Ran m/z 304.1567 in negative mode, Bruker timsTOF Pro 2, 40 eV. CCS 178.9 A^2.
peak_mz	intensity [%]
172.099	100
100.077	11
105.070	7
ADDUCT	[M-H]-
CANDIDATE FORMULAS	C18H19N5 (-0.2 ppm), C17H23NO4 (+4.2 ppm), C14H25ClFN3O (-10.0 ppm); 20 CHNOPSFCl formulas within 10 ppm
FORMULA	C17H23NO4
FRAGMENTS	172.099 C8H14NO3-; 105.070 C8H9-; 100.077 C5H10NO-
SMILES	Cc1ccccc1CC(=O)N(CCC(=O)O)C1CCOCC1
NAME	3-[2-(2-methylphenyl)-N-(oxan-4-yl)acetamido]propanoic acid
